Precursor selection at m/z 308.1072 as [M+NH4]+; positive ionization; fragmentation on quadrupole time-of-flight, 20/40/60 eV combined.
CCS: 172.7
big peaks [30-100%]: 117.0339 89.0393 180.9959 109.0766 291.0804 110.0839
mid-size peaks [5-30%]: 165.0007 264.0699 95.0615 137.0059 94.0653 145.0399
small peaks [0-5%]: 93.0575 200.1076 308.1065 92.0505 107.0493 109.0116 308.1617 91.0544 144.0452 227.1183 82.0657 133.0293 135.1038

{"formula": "C14H14N2O3S", "rdbe": "9", "groups": "nitrile, sulfonamide, benzene ring, furan", "smiles": "CC1(C)CC1(C#N)NS(=O)(=O)c1cccc2ccoc12"}
